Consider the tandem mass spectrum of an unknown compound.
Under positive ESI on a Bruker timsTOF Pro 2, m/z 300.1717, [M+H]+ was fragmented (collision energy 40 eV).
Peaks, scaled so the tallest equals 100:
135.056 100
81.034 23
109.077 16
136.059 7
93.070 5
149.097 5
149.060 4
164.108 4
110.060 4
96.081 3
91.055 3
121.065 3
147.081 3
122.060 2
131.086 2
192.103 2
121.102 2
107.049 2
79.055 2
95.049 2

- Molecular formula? C17H21N3O2
- Write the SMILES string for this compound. Cc1cnccc1NC(=O)N1CCC(C)CC1c1ccco1
